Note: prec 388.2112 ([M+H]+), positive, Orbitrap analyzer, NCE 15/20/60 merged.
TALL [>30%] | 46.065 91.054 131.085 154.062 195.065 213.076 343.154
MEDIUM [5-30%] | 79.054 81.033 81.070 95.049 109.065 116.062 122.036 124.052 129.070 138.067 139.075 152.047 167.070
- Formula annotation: C22H29NO5
- What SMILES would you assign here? CCC(COC(=O)c1cc(OC)c(OC)c(OC)c1)(c1ccccc1)N(C)C
